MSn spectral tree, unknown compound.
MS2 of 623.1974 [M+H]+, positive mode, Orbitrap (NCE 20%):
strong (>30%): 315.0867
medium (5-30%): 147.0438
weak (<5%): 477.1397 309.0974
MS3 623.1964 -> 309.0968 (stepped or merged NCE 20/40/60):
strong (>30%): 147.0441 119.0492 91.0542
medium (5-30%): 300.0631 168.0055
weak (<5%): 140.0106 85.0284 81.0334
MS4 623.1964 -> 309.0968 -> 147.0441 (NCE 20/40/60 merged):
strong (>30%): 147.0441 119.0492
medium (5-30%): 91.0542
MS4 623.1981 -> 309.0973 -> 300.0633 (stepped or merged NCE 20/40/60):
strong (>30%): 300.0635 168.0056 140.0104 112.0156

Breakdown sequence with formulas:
C29H35O15+ -(C14H18O8)-> C15H17O7+ -(C6H10O5)-> C9H7O2+
Q: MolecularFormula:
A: C29H34O15
Q: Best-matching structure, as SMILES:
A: COc1ccc(-c2cc(=O)c3c(O)c(OC)c(OC4OC(CO)C(O)C(O)C4OC4OC(C)C(O)C(O)C4O)cc3o2)cc1
